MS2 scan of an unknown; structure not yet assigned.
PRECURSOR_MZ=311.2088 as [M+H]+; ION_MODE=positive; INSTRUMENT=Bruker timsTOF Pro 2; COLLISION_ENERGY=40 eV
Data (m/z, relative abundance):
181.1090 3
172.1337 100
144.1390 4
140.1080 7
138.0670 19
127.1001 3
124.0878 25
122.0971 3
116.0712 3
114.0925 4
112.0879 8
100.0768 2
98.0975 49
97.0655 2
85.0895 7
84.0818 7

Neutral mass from [M+H]+: 311.2088 - 1.0073 = 310.2015 Da.
Neutral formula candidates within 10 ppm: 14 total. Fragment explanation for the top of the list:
C12H27FN4O4 -0.4 ppm, 73%
C13H31N2O4P -2.0 ppm, 95%
C15H26N4O3 +3.3 ppm, 100%
C9H27N8O2P +6.7 ppm, 80%
C10H24F2N8O -8.4 ppm, 80%
Consensus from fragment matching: C15H26N4O3 (+3.3 ppm error, RDBE 5).
MS2 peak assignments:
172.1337 C9H18NO2+, loss of C6H9N3O
138.0670 C6H8N3O+, loss of C9H19NO2
124.0878 C6H10N3+, loss of C9H17NO3
112.0879 C5H10N3+, loss of C10H17NO3
98.0975 C6H12N+, loss of C9H15N3O3
Proposed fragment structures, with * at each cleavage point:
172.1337 *CN1CC(COC)OC(C)(C)C1
138.0670 *C(=O)Nc1cc(C)nn1C
112.0879 *Nc1cc(C)nn1C
Identified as N-(1,3-dimethyl-1H-pyrazol-5-yl)-2-[6-(methoxymethyl)-2,2-dimethylmorpholin-4-yl]acetamide (C15H26N4O3); SMILES: COCC1CN(CC(=O)Nc2cc(C)nn2C)CC(C)(C)O1
